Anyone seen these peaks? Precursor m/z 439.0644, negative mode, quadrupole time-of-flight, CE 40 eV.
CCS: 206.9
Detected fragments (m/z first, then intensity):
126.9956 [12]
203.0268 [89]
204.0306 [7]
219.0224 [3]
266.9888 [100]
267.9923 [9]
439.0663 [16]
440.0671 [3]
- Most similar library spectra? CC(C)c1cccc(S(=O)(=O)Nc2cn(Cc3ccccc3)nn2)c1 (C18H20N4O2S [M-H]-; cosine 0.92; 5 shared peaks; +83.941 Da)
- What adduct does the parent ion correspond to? [M-H]-
- Formula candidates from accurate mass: C12H19F3N2O10S (+1.0 ppm), C21H17ClN4O3S (+1.6 ppm), C18H14F6O6 (+5.0 ppm), C19H16ClF3N4OS (+7.1 ppm); 347 CHNOPSFCl formulas within 10 ppm
- Neutral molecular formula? C21H17ClN4O3S
- Key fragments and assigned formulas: 266.9888 C12H8ClO3S-, 203.0268 C12H8ClO-, 126.9956 C6H4ClO-
- Tentative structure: Cc1c(-c2ccncc2)n[nH]c1NS(=O)(=O)c1ccc(Oc2cccc(Cl)c2)cc1
